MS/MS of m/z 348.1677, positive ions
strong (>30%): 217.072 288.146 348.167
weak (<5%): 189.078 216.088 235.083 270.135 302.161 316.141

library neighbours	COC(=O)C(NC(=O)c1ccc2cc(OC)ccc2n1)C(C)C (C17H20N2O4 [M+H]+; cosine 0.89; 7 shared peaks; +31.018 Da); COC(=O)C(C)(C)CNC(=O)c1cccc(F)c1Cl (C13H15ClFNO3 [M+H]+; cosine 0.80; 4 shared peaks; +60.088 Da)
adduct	[M+H]+
candidate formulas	C16H21N5O4 (+3.1 ppm), C10H22N9O3P (+6.1 ppm), C14H26F4NO2P (-9.5 ppm); 48 CHNOPSFCl formulas within 10 ppm
formula	C16H21N5O4
fragments	302.161 C15H20N5O2+; 288.146 C14H18N5O2+; 217.072 C10H9N4O2+; 189.078 C9H9N4O+
smiles	COC(=O)C(NC(=O)c1cc(=O)n(-c2nc(C)cc(C)n2)[nH]1)C(C)C
instrument	Bruker timsTOF Pro 2
collision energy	20 eV
ccs	188.4
